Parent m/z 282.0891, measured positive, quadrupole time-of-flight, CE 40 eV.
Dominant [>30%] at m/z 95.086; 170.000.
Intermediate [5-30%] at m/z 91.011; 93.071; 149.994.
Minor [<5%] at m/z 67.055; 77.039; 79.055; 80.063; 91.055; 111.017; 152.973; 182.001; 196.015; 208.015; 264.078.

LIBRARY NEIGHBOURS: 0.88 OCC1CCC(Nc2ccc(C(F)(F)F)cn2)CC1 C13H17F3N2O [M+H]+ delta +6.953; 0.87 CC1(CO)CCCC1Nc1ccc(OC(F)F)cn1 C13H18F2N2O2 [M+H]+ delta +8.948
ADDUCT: [M+H]+
FORMULA: C10H14F3N3OS
SMILES: CC1(CO)CCCC1Nc1nnc(C(F)(F)F)s1
